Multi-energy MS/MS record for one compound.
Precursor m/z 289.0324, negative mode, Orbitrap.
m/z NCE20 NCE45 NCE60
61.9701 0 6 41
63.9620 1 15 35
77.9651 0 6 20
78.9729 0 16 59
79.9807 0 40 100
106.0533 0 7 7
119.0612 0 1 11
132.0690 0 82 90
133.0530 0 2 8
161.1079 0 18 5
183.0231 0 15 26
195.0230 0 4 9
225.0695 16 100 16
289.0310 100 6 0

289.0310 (C10H13N2O4S2-) is most intense at low collision energy but is overtaken by 79.9807 (H2NO2S-) at high collision energy.
1. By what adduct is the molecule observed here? [M-H]-
2. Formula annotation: C10H14N2O4S2
3. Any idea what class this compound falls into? Sulfanilides
4. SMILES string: NS(=O)(=O)c1ccc(N2CCCCS2(=O)=O)cc1
5. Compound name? sultiame
